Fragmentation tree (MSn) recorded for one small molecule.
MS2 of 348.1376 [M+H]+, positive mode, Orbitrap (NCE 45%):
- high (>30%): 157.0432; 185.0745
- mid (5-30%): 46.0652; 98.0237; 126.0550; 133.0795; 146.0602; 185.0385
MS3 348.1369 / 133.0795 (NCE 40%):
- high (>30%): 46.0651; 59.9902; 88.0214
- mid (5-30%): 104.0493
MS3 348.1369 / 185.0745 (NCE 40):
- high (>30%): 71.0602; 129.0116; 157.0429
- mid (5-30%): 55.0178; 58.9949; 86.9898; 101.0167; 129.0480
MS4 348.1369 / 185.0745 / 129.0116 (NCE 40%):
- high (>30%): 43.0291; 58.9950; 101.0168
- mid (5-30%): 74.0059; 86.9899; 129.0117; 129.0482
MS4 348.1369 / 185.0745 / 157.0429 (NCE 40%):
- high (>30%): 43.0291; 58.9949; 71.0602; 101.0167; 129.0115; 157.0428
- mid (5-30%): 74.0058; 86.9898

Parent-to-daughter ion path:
C17H22N3O3S+, minus C12H9NO3 gives C5H13N2S+
C17H22N3O3S+, minus C9H9NO2 gives C8H13N2OS+, minus C4H8 gives C4H5N2OS+
C17H22N3O3S+, minus C9H9NO2 gives C8H13N2OS+, minus C2H4 gives C6H9N2OS+
State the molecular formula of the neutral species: C17H21N3O3S
Structure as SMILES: CCN=C1SC(CC(=O)Nc2ccc(C(C)=O)cc2)C(=O)N1CC
